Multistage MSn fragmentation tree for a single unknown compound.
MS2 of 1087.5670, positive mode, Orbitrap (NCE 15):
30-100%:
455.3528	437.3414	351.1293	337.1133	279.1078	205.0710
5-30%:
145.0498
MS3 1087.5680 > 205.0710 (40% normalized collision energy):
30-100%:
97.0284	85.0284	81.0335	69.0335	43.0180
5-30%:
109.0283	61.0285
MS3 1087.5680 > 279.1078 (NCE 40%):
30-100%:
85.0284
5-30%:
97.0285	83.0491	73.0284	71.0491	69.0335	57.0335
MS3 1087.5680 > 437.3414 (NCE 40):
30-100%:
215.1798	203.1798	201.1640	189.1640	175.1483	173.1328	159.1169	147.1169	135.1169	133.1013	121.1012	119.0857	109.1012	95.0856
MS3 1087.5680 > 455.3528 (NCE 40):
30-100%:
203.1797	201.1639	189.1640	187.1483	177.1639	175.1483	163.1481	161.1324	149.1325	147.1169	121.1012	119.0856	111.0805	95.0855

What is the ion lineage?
C54H87O22+ -(C46H74O16)-> C8H13O6+
C54H87O22+ -(C43H68O14)-> C11H19O8+
C54H87O22+ -(C24H42O20)-> C30H45O2+
C54H87O22+ -(C24H40O19)-> C30H47O3+
1. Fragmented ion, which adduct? [M+H]+
2. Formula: C54H86O22
3. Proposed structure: CC(=O)OC1C(O)COC(OC2C(C)OC(OC3C(OC4C(OC5CCC6(C)C(CCC7(C)C6CC=C6C8CC(C)(C)CCC8(C(=O)O)CCC67C)C5(C)CO)OC(CO)C(O)C4O)OCC(O)C3O)C(O)C2O)C1O
